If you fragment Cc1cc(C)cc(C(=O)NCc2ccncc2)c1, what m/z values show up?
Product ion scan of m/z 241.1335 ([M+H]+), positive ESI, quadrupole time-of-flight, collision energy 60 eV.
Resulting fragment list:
{"peaks": [[77.038, 100, "C6H5+"], [79.054, 63], [80.049, 17, "C5H6N+"], [92.049, 3, "C6H6N+"], [93.057, 11, "C6H7N+"], [102.047, 2, "C8H6+"], [103.054, 46, "C8H7+"], [105.070, 67, "C8H9+"], [107.061, 4, "C6H7N2+"], [133.065, 4, "C9H9O+"]]}
CCS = 166.2
